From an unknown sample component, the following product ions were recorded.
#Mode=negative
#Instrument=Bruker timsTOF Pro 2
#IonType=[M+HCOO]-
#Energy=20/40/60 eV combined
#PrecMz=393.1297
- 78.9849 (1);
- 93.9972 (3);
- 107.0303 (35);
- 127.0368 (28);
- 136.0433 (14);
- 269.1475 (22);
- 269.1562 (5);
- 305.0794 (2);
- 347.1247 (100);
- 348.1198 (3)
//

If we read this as [M+HCOO]-, the neutral should be 393.1297 - 44.9982 = 348.1315 Da.
87 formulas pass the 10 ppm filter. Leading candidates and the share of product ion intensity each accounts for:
C11H21FN8S2 +0.1 ppm, 100%
C15H22F2N2O3S -1.2 ppm, 100%
C10H20N8O4S -3.8 ppm, 100%
C15H20ClF3N4 -3.9 ppm, 100%
Fragment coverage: C15H22F2N2O3S equals C11H21FN8S2. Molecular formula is C15H22F2N2O3S (-1.2 ppm, RDBE 5).
Interpretation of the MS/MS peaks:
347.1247 C15H21F2N2O3S-, loss of formic acid from the adduct (CH2O2)
269.1475 C14H19F2N2O-, loss of C2H4O4S
136.0433 C4H10NO2S-, loss of C12H13F2NO3
127.0368 C7H5F2-, loss of C9H18N2O5S
107.0303 C7H4F-, loss of C9H19FN2O5S
Pretty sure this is 2,4-difluoro-5-methyl-N-{3-[N-(propan-2-yl)methanesulfonamido]propyl}benzamide, C15H22F2N2O3S, SMILES Cc1cc(C(=O)NCCCN(C(C)C)S(C)(=O)=O)c(F)cc1F.
